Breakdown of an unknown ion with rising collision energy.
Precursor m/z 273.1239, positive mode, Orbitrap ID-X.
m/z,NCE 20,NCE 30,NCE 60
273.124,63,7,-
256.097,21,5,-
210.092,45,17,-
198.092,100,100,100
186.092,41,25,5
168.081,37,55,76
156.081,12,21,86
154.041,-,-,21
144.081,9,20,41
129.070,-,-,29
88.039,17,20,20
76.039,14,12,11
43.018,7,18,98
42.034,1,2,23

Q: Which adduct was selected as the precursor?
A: [M+H]+
Q: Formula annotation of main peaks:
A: 256.097 C15H14NO3+, 210.092 C14H12NO+, 198.092 C13H12NO+, 186.092 C12H12NO+, 168.081 C12H10N+, 156.081 C11H10N+, 154.041 C11H6O+, 144.081 C10H10N+
Q: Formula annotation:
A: C15H16N2O3
Q: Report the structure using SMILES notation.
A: CC(=O)c1ccc2cc(NCC(N)C(=O)O)ccc2c1
Q: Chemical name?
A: L-ANAP
